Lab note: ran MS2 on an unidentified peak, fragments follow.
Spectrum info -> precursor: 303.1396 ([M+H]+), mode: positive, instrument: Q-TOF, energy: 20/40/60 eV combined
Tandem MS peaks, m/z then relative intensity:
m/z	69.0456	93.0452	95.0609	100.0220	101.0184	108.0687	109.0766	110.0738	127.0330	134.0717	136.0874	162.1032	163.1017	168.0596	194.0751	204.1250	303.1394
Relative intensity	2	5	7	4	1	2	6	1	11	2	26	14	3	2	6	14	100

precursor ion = C14H19N6S+
fragments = 194.0751 C9H12N3S+, 162.1032 C9H12N3+, 136.0874 C7H10N3+, 127.0330 C5H7N2S+, 95.0609 C5H7N2+
formula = C14H18N6S
groups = aniline nitrogen, piperazine, pyrimidine
smiles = Cc1nccc(N2CCN(c3nc(C4CC4)ns3)CC2)n1
